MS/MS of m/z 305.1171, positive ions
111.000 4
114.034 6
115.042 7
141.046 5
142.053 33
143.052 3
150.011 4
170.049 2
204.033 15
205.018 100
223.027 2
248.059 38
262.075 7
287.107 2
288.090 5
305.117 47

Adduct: [M+H]+
Formula: C15H17ClN4O
Fragments: 248.059 C12H11ClN3O+; 205.018 C10H6ClN2O+; 142.053 C9H6N2+
Name: 1-[1-(3-chlorophenyl)-1H-pyrazole-3-carbonyl]-3-methylpiperazine
Smiles: CC1CN(C(=O)c2ccn(-c3cccc(Cl)c3)n2)CCN1
Instrument: Bruker timsTOF Pro 2
Collision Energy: stepped 20/40/60 eV
Ccs: 174.3
